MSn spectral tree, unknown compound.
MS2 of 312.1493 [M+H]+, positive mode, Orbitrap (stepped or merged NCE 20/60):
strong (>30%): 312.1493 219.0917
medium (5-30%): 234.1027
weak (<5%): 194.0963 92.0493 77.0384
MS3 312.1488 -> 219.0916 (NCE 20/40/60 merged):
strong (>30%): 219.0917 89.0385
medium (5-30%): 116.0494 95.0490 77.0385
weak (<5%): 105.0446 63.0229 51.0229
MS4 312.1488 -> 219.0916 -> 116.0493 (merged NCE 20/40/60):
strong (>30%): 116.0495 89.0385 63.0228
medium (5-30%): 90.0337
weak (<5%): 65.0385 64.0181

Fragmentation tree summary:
C21H18N3+ -(C6H7N)-> C15H11N2+
1. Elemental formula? C21H17N3
2. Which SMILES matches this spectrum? Cc1ccc2nc(-c3ccccc3)nc(-c3ccc(N)cc3)c2c1
3. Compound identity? 4-(6-methyl-2-phenylquinazolin-4-yl)aniline
